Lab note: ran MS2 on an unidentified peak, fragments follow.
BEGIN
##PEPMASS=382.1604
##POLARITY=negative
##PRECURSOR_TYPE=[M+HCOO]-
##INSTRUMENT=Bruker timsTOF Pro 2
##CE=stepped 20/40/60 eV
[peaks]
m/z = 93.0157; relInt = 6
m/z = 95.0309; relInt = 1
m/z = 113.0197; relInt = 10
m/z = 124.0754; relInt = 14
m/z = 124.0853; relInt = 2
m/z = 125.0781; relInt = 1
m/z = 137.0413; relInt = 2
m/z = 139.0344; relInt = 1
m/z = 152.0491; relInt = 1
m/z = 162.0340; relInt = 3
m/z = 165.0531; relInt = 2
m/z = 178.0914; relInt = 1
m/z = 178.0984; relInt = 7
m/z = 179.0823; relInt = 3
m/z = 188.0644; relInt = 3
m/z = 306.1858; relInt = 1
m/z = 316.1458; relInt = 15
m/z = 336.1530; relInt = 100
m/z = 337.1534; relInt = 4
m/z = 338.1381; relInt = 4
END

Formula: C17H21F2N3O2
Smiles: CC(NC(=O)NCc1nc(C(C)(C)C)co1)c1cccc(F)c1F
